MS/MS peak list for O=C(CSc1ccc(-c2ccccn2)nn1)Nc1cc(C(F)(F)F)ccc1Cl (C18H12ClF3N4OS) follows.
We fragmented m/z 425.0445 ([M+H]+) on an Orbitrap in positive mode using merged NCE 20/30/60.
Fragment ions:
117.057 | 10; 130.065 | 19; 141.058 | 4; 147.026 | 2; 158.072 | 3 "C9H8N3+"; 173.030 | 8; 174.038 | 3; 175.033 | 10; 202.043 | 36 "C10H8N3S+"; 230.038 | 100 "C11H8N3OS+"; 425.044 | 8 "C18H13ClF3N4OS+"
